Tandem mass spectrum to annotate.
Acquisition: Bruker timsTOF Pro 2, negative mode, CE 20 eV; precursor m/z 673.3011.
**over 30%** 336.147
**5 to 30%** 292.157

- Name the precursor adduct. [2M-H]-
- Formula: C18H19N5O2
- Annotation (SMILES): C(=Cc1cc(C(=O)O)c2c(C)nn(C)c2n1)c1ccnn1CC1CC1
- What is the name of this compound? 6-{2-[1-(cyclopropylmethyl)-1H-pyrazol-5-yl]ethenyl}-1,3-dimethyl-1H-pyrazolo[3,4-b]pyridine-4-carboxylic acid
